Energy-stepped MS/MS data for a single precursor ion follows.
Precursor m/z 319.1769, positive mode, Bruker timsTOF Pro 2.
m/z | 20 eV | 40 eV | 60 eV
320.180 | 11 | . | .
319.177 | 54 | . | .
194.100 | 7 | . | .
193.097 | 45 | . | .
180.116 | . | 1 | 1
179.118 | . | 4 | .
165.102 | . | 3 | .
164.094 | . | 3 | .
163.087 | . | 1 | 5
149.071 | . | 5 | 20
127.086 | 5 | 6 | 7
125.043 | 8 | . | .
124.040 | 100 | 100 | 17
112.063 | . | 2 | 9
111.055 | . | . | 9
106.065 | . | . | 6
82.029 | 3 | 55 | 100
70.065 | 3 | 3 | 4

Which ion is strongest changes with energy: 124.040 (C6H6NO2+) at the low end, 82.029 (C4H4NO+) at the high end.
{"adduct": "[M+H]+", "fragments": "193.097 C10H13N2O2+, 149.071 C8H9N2O+, 124.040 C6H6NO2+, 82.029 C4H4NO+", "formula": "C16H22N4O3", "smiles": "COc1c(C2CCCN2C(=O)c2c(C)noc2C)c(C)nn1C"}
